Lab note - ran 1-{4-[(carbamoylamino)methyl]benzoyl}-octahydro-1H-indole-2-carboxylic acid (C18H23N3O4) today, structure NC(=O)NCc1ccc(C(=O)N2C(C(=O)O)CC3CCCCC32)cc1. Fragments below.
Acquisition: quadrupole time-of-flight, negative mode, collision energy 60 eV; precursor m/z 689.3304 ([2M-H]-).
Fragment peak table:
major [above 30% of base peak]:
327.135 344.162
moderate [5-30%]:
149.072 240.139 257.166 301.157
minor [below 5%]:
300.172
